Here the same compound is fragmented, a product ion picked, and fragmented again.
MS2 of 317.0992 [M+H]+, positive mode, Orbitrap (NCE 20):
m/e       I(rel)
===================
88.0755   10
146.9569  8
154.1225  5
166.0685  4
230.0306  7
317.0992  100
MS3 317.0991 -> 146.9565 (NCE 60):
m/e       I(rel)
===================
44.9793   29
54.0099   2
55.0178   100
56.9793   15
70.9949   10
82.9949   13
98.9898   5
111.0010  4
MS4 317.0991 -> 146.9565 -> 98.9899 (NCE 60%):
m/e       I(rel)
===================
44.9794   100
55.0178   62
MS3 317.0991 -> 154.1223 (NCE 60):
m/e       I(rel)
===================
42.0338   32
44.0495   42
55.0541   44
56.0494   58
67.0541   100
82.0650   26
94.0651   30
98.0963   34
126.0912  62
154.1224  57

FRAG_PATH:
C13H21N2O3S2+ -(C9H18N2O)-> C4H3O2S2+ -(OS)-> C4H3OS+
C13H21N2O3S2+ -(C4H5NO2S2)-> C9H16NO+
FORMULA: C13H20N2O3S2
SMILES: O=S(=O)(NCC1(N2CCOCC2)CCC1)c1cccs1
